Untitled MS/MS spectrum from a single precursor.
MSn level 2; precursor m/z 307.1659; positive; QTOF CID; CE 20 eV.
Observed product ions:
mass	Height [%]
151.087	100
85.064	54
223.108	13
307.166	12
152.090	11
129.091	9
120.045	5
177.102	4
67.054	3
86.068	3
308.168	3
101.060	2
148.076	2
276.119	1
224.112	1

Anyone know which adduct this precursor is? [M+H]+
Empirical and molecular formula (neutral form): C16H22N2O4
Substructure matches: amide, benzene ring
Structure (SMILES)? CNC(=O)c1ccc(NC(=O)C(C)OCC2CCCO2)cc1
